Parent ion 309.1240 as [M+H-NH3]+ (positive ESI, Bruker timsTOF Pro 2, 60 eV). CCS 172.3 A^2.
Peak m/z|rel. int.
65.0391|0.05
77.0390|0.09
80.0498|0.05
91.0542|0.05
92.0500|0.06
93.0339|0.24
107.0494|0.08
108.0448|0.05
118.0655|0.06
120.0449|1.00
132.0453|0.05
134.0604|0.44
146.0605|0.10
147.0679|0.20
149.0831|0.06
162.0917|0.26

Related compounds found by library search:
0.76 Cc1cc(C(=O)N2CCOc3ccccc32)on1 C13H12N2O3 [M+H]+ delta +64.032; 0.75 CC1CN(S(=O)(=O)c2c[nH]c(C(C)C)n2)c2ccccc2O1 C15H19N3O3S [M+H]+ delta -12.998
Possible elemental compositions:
C9H21FN7O3P (+1.6 ppm), C18H19N3O3 (+1.9 ppm), C17H24ClNO3 (-3.7 ppm), C8H20ClF4N7 (+8.6 ppm); 38 CHNOPSFCl formulas within 10 ppm
Which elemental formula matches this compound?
C18H19N3O3
Are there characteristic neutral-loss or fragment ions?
77.0390 = phenyl
Predicted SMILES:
c1cccc(C(N)=O)c1NC(=O)CN1CC(C)Oc2ccccc21
